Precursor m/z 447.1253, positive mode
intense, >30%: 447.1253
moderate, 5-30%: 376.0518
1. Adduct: [M+H]+
2. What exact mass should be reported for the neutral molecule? 446.1179
3. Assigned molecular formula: C21H23ClN4O3S
4. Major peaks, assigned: 376.0518 C17H15ClN3O3S+
5. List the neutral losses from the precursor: C4H9N (pyrrolidine) to 376.0518
6. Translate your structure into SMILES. O=c1c2ccccc2c(CNS(=O)(=O)c2cccc(Cl)c2)nn1CCN1CCCC1
7. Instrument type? Orbitrap ID-X
8. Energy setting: 20% (normalized)
